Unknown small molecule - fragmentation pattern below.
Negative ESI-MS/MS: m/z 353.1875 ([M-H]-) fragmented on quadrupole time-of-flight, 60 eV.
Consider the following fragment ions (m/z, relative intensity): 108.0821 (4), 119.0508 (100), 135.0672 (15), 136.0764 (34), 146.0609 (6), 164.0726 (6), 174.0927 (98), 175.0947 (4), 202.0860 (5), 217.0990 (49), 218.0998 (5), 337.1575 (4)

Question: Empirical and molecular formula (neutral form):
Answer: C21H26N2O3
Question: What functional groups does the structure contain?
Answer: amide; phenol; methoxy; benzene ring; pyridine; piperidine
Question: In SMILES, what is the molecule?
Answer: n1c(O)cc(C(=O)N2CCC(c3cccc(OC)c3)CC2)cc1C(C)C
